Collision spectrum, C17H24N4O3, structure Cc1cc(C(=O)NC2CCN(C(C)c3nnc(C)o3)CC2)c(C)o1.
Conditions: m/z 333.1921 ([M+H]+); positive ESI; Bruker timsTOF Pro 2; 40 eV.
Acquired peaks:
{"peaks": [[249.1605,17,"C14H21N2O2+"],[206.1181,8,"C12H16NO2+"],[192.1027,10,"C11H14NO2+"],[123.0448,100,"C7H7O2+"],[110.0970,4,"C7H12N+"]]}
